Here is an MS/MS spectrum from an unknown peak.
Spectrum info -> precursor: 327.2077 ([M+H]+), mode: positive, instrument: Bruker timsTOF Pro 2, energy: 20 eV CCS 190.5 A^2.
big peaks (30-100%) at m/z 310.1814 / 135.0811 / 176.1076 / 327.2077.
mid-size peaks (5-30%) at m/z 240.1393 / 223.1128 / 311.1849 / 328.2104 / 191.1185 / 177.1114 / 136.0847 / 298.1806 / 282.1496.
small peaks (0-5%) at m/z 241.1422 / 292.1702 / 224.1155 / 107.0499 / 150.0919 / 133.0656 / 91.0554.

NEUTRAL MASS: 326.1994
PRECURSOR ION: C20H27N2O2+
FRAGMENTS: 310.1814 C20H24NO2+, 282.1496 C18H20NO2+, 240.1393 C16H18NO+, 223.1128 C16H15O+, 191.1185 C11H15N2O+, 176.1076 C11H14NO+, 135.0811 C9H11O+
NEUTRAL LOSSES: H3N (ammonia) to 310.1814
FORMULA: C20H26N2O2
RDBE: 9
GROUPS: amide; secondary amine; benzene ring
SMILES: CCOc1cccc(CNCc2cccc(NC(=O)C(C)C)c2)c1
